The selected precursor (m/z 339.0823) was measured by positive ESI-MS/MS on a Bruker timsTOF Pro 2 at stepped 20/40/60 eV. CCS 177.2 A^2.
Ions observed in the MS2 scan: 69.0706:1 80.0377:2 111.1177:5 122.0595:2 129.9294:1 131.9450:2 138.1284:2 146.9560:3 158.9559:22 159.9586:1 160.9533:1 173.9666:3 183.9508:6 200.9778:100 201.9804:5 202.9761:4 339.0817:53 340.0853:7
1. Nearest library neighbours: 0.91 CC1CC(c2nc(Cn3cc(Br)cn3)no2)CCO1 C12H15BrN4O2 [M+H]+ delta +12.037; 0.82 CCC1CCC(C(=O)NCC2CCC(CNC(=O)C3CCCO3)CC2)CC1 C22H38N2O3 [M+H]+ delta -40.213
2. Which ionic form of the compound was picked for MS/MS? [M+H]+
3. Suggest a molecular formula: C14H19BrN4O
4. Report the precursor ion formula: C14H20BrN4O+
5. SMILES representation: CC1CC(C)CC(c2nc(Cn3cc(Br)cn3)no2)C1
6. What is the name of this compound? 3-[(4-bromo-1H-pyrazol-1-yl)methyl]-5-(3,5-dimethylcyclohexyl)-1,2,4-oxadiazole
